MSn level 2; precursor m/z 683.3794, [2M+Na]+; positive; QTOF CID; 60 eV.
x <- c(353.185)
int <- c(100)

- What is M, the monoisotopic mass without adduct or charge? 330.1943
- What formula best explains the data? C19H26N2O3
- Annotated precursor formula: C38H52N4NaO6+
- Exercise: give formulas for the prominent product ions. 353.185 C19H26N2NaO3+
